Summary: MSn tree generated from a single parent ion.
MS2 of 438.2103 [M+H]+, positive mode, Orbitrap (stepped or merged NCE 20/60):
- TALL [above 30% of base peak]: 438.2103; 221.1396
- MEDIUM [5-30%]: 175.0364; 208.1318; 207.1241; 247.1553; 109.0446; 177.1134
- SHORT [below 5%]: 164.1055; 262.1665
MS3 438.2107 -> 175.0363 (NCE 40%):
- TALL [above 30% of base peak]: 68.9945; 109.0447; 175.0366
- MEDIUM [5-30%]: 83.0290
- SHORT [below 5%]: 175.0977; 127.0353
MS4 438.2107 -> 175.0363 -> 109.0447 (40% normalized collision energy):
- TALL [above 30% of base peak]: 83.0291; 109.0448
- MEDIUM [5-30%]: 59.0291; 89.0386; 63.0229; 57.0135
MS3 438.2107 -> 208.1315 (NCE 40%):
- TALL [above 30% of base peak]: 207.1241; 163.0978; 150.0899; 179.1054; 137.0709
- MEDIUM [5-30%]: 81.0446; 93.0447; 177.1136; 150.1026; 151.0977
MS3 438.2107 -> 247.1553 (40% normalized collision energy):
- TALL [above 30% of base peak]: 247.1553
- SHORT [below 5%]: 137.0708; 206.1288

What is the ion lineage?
C21H27F3N5O2+ -(C13H21N5O)-> C8H6F3O+
C21H27F3N5O2+ -(C8H8F3NO)-> C13H19N4O+
Which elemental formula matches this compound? C21H26F3N5O2. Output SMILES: C1CN(c2cc(N3CCN(Cc4ccc(OC(F)(F)F)cc4)CC3)nc(C)n2)CCO1. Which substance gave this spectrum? 4-[2-methyl-6-(4-{[4-(trifluoromethoxy)phenyl]methyl}piperazin-1-yl)pyrimidin-4-yl]morpholine.
